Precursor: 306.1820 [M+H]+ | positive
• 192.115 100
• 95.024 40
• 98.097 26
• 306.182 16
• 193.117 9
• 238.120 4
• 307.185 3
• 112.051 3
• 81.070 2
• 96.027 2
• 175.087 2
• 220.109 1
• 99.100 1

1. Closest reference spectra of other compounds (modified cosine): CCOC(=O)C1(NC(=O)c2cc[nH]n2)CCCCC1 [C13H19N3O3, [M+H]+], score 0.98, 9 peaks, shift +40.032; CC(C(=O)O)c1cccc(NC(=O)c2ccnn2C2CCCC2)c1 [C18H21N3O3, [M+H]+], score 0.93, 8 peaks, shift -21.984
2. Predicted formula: C16H23N3O3
3. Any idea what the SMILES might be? C1CC(Cn2nccc2C(=O)NC2(C(=O)O)CCCCC2)C1
4. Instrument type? Bruker timsTOF Pro 2
5. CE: 20/40/60 eV combined
6. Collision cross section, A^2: 176.6
